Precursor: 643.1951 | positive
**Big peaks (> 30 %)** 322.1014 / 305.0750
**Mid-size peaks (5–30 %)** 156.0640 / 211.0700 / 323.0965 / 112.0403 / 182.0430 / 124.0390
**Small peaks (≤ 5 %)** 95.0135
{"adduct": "[2M+H]+", "neutral_mass": "321.0936", "formula": "C12H14F3N3O4", "precursor_ion": "C24H29F6N6O8+", "rdbe": "6", "name": "N-[(5-carbamoylfuran-2-yl)methyl]-3-methoxy-3-(trifluoromethyl)azetidine-1-carboxamide", "smiles": "COC1(C(F)(F)F)CN(C(=O)NCc2ccc(C(N)=O)o2)C1", "instrument": "Bruker timsTOF Pro 2", "collision_energy": "stepped 20/40/60 eV", "ccs": "222.3"}
